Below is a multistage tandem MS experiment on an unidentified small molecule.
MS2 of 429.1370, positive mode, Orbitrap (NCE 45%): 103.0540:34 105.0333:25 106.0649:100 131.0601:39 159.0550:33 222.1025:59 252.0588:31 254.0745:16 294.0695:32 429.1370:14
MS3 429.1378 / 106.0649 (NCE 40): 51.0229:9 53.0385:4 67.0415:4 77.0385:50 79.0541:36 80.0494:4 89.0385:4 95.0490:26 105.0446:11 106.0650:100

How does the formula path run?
C24H21N4O2S+, minus C17H13N3O2S gives C7H8N+
Adduct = [M+H]+
Formula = C24H20N4O2S
Smiles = CC(=O)Nc1ccc(C(=O)CSc2nnc(-c3ccccc3)n2-c2ccccc2)cc1
Name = N-(4-{[(4,5-diphenyl-4H-1,2,4-triazol-3-yl)sulfanyl]acetyl}phenyl)acetamide
